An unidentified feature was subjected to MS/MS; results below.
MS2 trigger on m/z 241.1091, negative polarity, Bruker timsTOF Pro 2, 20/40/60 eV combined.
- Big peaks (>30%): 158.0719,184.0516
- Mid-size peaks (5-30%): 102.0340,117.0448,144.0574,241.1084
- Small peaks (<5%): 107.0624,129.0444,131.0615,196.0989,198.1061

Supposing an [M-H]- ion, M works out to 241.1091 + 1.0073 = 242.1164 Da.
Only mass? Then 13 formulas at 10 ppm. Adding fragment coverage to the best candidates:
C13H14N4O -1.6 ppm, 97%
C8H14F4N4 +3.8 ppm, 76%
C6H19N4O4P +8.2 ppm, 76%
C11H19N2O2P -8.4 ppm, 95%
C12H19ClN2O -9.1 ppm, 84%
Scoring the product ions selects C13H14N4O (mass error -1.6 ppm, RDBE 9).
The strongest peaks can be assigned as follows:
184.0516 C10H6N3O-, loss of C3H7N
158.0719 C9H8N3-, loss of C4H5NO
144.0574 C8H6N3-, loss of C5H7NO
131.0615 C8H7N2-, loss of C5H6N2O
129.0444 C8H5N2-, loss of C5H8N2O
Substructures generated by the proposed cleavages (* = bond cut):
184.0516 *C(=O)CNc1cnc2ccccc2n1
158.0719 *CNc1cnc2ccccc2n1
144.0574 *Nc1cnc2ccccc2n1
131.0615 *c1cnc2ccccc2n1
Best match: N(C(=O)CNc1cnc2ccccc2n1)C1CC1 [C13H14N4O]
